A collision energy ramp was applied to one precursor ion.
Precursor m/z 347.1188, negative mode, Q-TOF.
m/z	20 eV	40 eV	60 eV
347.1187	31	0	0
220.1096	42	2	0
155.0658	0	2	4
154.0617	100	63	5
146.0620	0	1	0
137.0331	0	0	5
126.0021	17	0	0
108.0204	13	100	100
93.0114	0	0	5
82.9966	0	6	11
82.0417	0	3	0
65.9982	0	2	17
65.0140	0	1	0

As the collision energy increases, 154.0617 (C6H8N3O2-) gives way to 108.0204 (C4H2N3O-) as the dominant ion.
Q: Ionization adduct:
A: [M-H]-
Q: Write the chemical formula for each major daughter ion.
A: 220.1096 C11H14N3O2-; 154.0617 C6H8N3O2-; 126.0021 C5H4NOS-; 108.0204 C4H2N3O-; 82.9966 C4H3S-
Q: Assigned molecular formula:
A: C16H20N4O3S
Q: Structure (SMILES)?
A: CCOC(=O)c1c[nH]n(C2CCN(C(=O)c3cccs3)CC2)c1=N
